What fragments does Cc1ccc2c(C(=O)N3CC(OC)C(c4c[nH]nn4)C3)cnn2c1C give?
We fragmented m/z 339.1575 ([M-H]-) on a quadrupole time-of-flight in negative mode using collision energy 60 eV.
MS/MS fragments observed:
+, 0-5%: 66.000 / 94.041 [C4H4N3-] / 106.041 [C5H4N3-]
++, 5-30%: 80.050 [C5H6N-] / 91.030 [C5H3N2-] / 93.045 [C5H5N2-] / 95.050 / 105.045 [C6H5N2-] / 107.049 / 107.061 [C6H7N2-] / 120.044 / 123.044 / 129.046 [C8H5N2-] / 133.051 [C6H5N4-] / 138.067 [C6H8N3O-] / 144.069 [C9H8N2-]
+++, 30-100%: 108.057 [C5H6N3-] / 135.068 [C6H7N4-] / 145.076 [C9H9N2-] / 167.094 [C7H11N4O-]
Ion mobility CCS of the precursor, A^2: 187.2
